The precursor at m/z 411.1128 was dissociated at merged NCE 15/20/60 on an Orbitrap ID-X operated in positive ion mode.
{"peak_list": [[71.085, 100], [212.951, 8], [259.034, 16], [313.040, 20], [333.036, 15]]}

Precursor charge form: [M+H]+. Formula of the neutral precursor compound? C21H24Cl2O4. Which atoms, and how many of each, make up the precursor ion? C21H25Cl2O4+. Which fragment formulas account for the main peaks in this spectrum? 313.040 C15H15Cl2O3+; 212.951 C9H3Cl2O2+; 71.085 C5H11+. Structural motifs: ester; lactone; benzene ring; aryl chloride. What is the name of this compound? spirodiclofen. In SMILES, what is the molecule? CCC(C)(C)C(=O)OC1=C(c2ccc(Cl)cc2Cl)C(=O)OC12CCCCC2.
